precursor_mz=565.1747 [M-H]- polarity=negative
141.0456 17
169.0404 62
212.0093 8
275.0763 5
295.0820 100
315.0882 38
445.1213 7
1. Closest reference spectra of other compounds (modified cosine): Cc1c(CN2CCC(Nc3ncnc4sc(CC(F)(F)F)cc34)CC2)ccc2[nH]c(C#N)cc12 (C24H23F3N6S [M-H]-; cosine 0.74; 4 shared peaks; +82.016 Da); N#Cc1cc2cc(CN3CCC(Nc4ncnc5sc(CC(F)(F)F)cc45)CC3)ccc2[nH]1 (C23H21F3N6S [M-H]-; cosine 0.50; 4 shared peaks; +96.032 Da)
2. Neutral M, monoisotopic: 566.1824
3. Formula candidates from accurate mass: C27H25F3N8OS (-0.8 ppm), C24H26F4N8O2S (-2.8 ppm), C19H33Cl2N10O4P (+3.3 ppm); 338 CHNOPSFCl formulas within 5 ppm
4. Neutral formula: C27H25F3N8OS
5. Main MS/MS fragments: 315.0882 C13H14F3N4S-, 212.0093 C8H4F2N3S-, 141.0456 C9H5N2-
6. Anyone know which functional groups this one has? phenol; tertiary amine; nitrile; benzene ring; indole; piperidine; thiophene
7. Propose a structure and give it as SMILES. N#Cc1cc2cc(CN3CCC(Nc4ncnc5sc(CC(F)(F)F)cc45)CC3)c(O)cc2n1Cc1cn[nH]c1
8. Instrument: Orbitrap ID-X
9. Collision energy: 60% (normalized)
